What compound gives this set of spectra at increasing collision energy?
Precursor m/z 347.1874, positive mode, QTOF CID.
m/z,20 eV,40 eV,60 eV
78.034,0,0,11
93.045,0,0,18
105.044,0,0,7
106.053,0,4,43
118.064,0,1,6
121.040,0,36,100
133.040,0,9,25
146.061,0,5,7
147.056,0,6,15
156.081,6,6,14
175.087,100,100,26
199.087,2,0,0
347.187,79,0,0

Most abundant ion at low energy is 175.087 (C10H11N2O+); at high energy it is 121.040 (C6H5N2O+).
Which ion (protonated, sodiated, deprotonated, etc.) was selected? [M+H]+. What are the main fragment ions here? 175.087 C10H11N2O+; 156.081 C11H10N+; 147.056 C8H7N2O+; 133.040 C7H5N2O+; 121.040 C6H5N2O+; 106.053 C6H6N2+; 93.045 C5H5N2+; 78.034 C5H4N+. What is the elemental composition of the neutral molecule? C21H22N4O. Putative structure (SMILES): O=C(NCCc1cccc2cccnc12)c1ccc(NCC2CC2)nc1.
